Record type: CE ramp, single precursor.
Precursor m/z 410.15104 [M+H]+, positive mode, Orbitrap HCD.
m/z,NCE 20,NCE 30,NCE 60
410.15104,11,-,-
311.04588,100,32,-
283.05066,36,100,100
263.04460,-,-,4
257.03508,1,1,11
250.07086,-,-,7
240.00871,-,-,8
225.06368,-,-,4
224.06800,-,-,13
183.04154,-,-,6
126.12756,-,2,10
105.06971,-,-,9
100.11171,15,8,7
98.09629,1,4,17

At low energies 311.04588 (C14H10F3N2OS+) dominates the spectrum; 283.05066 (C13H10F3N2S+) does so at high energies.
1. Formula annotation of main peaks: 311.04588 C14H10F3N2OS+, 283.05066 C13H10F3N2S+, 257.03508 C11H8F3N2S+, 100.11171 C6H14N+, 98.09629 C6H12N+
2. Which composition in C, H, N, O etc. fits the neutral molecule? C20H22F3N3OS
3. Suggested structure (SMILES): C1CCC(C)CN1C(=O)C(C)Sc1nc(-c2ccccc2)cc(C(F)(F)F)n1
